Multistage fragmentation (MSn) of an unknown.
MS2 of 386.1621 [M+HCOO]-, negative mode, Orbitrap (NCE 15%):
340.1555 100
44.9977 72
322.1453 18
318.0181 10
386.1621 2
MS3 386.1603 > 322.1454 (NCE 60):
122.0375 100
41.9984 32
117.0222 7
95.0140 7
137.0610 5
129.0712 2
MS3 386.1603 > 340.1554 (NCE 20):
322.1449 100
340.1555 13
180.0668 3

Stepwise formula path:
C21H24NO6- -(CH4O3)-> C20H20NO3-
C21H24NO6- -(CH2O2)-> C20H22NO4-
formula	C20H23NO4
smiles	COc1cc(OC)cc(C(=O)NCC2(O)CCc3ccccc3C2)c1
